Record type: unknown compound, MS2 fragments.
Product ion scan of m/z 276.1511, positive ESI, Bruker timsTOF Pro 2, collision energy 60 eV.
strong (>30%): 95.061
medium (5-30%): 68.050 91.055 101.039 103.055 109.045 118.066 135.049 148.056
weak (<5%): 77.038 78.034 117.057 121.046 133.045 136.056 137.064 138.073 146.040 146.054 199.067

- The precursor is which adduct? [M+H]+
- Enter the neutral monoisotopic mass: 275.1434
- Parent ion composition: C15H19FN3O+
- Identify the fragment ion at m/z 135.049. C8H6FN+
- Interpret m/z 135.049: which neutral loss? C7H13N2O
- Diagnostic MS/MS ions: 109.045 = fluorobenzyl, 91.055 = benzyl/tropylium
- Which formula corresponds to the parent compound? C15H18FN3O
- Give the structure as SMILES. Cc1c[nH]nc1CN1CCOC(c2ccccc2F)C1
- Molecule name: 2-(2-fluorophenyl)-4-[(4-methyl-1H-pyrazol-3-yl)methyl]morpholine
